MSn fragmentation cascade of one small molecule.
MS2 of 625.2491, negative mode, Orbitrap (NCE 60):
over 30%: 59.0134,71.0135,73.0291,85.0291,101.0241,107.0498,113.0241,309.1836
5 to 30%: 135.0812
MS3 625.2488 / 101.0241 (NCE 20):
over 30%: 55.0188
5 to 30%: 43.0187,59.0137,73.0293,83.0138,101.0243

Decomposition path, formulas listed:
C30H41O14-, minus C26H36O11 gives C4H5O3-
Q: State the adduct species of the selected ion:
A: [M+HCOO]-
Q: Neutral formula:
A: C29H40O12
Q: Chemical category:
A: Steroidal glycosides
Q: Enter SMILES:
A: CC12CCC3C(CCC4(OC5OC(CO)C(O)C(O)C5O)C5OC5CCC34O)C1(O)CC(O)C2c1ccc(=O)oc1
